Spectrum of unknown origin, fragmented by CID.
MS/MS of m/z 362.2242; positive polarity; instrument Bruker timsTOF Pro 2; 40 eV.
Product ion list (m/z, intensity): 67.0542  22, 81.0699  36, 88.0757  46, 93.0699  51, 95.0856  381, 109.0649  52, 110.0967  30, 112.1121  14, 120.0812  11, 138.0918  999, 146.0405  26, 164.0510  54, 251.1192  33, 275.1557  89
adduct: [M+H]+
formula: C20H28FN3O2
smiles: O=C(NCC(c1ccccc1F)N1CCOCC1)N1CCC2CCCC21
